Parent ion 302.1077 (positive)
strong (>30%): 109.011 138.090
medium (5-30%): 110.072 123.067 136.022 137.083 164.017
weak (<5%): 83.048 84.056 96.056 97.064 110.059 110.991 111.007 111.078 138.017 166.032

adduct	[M+H]+
candidate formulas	C14H15N5OS (+2.3 ppm), C13H17ClFN3O2 (+3.6 ppm), C8H17F2N5O3S (-5.3 ppm), C8H15ClF3N7 (-8.4 ppm), C14H12FN5O2 (+9.7 ppm); 38 CHNOPSFCl formulas within 10 ppm
formula	C14H15N5OS
fragments	137.083 C6H9N4+, 136.022 C7H6NS+, 123.067 C5H7N4+
smiles	Cc1nnc2n1CCN(Cc1coc(-c3cccs3)n1)C2
instrument	Bruker timsTOF Pro 2
collision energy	40 eV
ccs	161.4
